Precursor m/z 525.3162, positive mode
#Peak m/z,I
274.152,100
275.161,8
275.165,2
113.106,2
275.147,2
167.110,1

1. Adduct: [2M+Na]+
2. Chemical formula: C13H21N3O2
3. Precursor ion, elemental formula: C26H42N6NaO4+
4. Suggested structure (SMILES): CC(C)c1cnc(CN2CCCNC(=O)C2C)o1
5. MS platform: Bruker timsTOF Pro 2
6. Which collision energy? 60 eV
7. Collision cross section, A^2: 231.3
